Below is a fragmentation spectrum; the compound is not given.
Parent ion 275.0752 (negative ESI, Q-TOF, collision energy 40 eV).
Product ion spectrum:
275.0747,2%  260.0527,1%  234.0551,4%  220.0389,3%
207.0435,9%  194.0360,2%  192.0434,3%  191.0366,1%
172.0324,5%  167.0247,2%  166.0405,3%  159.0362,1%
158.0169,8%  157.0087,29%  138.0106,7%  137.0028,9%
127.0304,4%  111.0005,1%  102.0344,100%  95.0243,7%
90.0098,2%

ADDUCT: [M-H]-
FORMULA: C13H10F2N4O
SMILES: Cn1ncc(NC(=O)c2ccc(C#N)cc2)c1C(F)F
NAME: 4-cyano-N-[5-(difluoromethyl)-1-methyl-1H-pyrazol-4-yl]benzamide
